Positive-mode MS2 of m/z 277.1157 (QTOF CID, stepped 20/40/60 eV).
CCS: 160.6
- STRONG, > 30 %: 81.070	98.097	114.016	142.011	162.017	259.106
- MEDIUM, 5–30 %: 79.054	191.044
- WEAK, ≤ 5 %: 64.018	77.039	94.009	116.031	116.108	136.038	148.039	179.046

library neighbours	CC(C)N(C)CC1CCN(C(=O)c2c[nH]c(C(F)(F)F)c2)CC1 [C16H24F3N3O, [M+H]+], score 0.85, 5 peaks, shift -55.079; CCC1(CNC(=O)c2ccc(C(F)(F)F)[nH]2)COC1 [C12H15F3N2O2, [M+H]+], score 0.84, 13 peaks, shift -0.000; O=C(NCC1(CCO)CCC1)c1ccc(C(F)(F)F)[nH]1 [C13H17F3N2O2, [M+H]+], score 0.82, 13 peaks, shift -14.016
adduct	[M+H]+
formula	C12H15F3N2O2
fragments	259.106 C12H14F3N2O+; 191.044 C7H6F3N2O+; 162.017 C6H3F3NO+; 98.097 C6H12N+; 81.070 C6H9+; 79.054 C6H7+
groups	amide, alcohol, trifluoromethyl
smiles	c1cc(C(F)(F)F)[nH]c1C(=O)NCC1CCCC1O
